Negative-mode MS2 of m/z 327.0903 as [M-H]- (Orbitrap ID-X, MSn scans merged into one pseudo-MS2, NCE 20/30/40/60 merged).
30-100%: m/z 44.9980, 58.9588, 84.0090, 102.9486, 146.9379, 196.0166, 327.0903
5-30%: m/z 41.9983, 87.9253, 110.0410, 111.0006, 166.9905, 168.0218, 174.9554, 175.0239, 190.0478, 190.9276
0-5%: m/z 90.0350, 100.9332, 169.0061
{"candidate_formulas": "C10H18ClF5N2O2 (-0.4 ppm), C8H15ClF2N8O2 (+0.4 ppm), C18H17ClN2O2 (-0.9 ppm), C15H20O6S (-1.5 ppm), C14H15F3N4S (+1.9 ppm); 31 CHNOPSFCl formulas within 5 ppm", "formula": "C18H17ClN2O2", "diagnostic_ions": "41.9983 = cyanate", "groups": "amide, alcohol, benzene ring, indole, aryl chloride", "smiles": "Cn1cc(C(O)CNC(=O)c2cccc(Cl)c2)c2ccccc21"}
